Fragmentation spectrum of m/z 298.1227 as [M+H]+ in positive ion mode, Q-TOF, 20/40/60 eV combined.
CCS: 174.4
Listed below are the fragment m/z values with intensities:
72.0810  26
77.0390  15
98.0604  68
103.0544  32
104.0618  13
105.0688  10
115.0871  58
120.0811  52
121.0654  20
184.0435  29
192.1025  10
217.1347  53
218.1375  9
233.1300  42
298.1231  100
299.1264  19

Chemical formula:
C13H19N3O3S
Putative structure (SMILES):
CC(NC(=O)N1CCCC1)c1ccc(S(N)(=O)=O)cc1
